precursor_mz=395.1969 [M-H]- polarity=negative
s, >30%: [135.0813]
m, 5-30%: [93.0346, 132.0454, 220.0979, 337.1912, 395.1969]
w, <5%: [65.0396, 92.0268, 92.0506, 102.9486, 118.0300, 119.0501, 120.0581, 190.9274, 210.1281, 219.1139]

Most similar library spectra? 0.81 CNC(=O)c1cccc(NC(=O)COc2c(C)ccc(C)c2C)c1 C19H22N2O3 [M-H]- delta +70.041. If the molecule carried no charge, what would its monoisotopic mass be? 396.2049. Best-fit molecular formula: C23H28N2O4. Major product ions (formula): 337.1912 C21H25N2O2-, 219.1139 C12H15N2O2-, 135.0813 C9H11O-, 132.0454 C8H6NO-, 93.0346 C6H5O-, 92.0506 C6H6N-. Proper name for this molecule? 4-{[(2-isopropylphenoxy)acetyl]amino}-N-(tetrahydro-2-furanylmethyl)benzamide. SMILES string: CC(C)c1ccccc1OCC(=O)Nc1ccc(C(=O)NCC2CCCO2)cc1. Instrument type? Orbitrap ID-X, MSn scans merged into one pseudo-MS2. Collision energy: stepped or merged NCE 20/40/45/60.
